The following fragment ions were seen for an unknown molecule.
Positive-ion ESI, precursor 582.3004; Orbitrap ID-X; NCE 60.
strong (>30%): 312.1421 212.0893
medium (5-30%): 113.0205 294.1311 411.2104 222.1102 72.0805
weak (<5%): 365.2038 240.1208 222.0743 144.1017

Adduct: [M+Na]+
Formula: C26H45N3O10
Smiles: CC(O)C(=O)NC(C(=O)OC(C(=O)NC(C(=O)OC(C)C(=O)NC(C(=O)O)C(C)C)C(C)C)C(C)C)C(C)C
